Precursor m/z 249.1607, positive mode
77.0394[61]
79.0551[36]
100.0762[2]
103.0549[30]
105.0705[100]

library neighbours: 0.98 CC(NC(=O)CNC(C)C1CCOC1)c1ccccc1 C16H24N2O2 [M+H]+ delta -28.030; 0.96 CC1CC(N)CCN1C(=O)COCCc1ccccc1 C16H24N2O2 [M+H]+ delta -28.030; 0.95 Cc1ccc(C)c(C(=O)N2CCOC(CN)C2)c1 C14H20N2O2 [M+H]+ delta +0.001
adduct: [M+H]+
neutral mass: 248.1525
formula: C14H20N2O2
diagnostic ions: 100.0762 = methylene-morpholinium; 77.0394 = phenyl
rdbe: 6
name: 1-[2-(aminomethyl)morpholin-4-yl]-2-(3-methylphenyl)ethan-1-one
smiles: c1c(C)cccc1CC(=O)N1CCOC(CN)C1
instrument: Bruker timsTOF Pro 2
collision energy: 60 eV
ccs: 156.0
